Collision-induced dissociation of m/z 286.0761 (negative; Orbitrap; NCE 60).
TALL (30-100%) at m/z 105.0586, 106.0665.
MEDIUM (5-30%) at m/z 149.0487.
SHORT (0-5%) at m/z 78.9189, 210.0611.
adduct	[M-H]-
formula	C12H17NO5S
